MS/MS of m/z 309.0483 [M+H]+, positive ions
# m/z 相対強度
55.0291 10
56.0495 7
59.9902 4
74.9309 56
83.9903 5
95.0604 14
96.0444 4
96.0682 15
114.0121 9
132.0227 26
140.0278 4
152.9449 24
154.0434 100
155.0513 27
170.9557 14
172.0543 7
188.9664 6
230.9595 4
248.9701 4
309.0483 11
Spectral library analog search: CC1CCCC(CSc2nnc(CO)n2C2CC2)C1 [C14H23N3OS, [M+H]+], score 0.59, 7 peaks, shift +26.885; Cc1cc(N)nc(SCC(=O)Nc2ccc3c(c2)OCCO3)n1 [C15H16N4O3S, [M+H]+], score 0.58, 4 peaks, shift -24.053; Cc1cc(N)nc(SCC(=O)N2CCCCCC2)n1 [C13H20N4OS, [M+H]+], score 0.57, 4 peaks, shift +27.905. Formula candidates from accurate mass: C10H13ClN2O7 (-0.3 ppm), C8H15ClF2N2O4S (+0.4 ppm), C7H13ClF3N4O2P (-2.1 ppm), C12H12N4O2S2 (+2.8 ppm), C11H8F4N2O4 (-3.2 ppm); 45 CHNOPSFCl formulas within 5 ppm. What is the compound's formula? C12H12N4O2S2. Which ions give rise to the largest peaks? 155.0513 C6H9N3S+; 154.0434 C6H8N3S+; 140.0278 C5H6N3S+; 114.0121 C3H4N3S+; 96.0444 C5H6NO+. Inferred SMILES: S=c1[nH]nc(CSc2ccccc2[N+](=O)[O-])n1CC=C. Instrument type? Orbitrap ID-X, MSn scans merged into one pseudo-MS2. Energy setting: NCE 20/30/40/60 merged.
